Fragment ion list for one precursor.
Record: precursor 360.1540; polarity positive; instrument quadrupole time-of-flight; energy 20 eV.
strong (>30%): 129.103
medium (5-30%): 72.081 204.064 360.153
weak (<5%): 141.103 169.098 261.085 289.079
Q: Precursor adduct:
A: [M+H]+
Q: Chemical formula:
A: C16H20F3N3O3
Q: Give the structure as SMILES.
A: O=C(CNc1cccc(OCC(F)(F)F)c1)NCC(=O)N1CCCC1
Q: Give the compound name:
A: N-[2-oxo-2-(pyrrolidin-1-yl)ethyl]-2-{[3-(2,2,2-trifluoroethoxy)phenyl]amino}acetamide
